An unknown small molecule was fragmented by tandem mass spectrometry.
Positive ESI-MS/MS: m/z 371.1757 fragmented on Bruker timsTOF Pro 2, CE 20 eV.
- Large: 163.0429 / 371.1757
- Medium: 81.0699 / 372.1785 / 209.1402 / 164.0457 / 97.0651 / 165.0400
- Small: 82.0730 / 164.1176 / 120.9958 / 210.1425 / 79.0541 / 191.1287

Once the [M+H]+ adduct is accounted for, M = 371.1757 - 1.0073 = 370.1684 Da.
73 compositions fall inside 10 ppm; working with C16H26N4O4S (+2.6 ppm; RDBE 6).
Fragment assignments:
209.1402 C10H17N4O+, loss of C6H10O3S
163.0429 C6H11O3S+, loss of C10H16N4O
97.0651 C6H9O+, loss of C10H18N4O3S
81.0699 C6H9+, loss of C10H18N4O4S
Putative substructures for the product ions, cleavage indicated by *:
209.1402 *NC1CCCN(c2ccnn2CC)C1=O
163.0429 *S(=O)(=O)CCC1CCCO1
97.0651 *CCC1CCCO1
Conclusion: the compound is CCn1nccc1N1CCCC(NS(=O)(=O)CCC2CCCO2)C1=O, formula C16H26N4O4S.
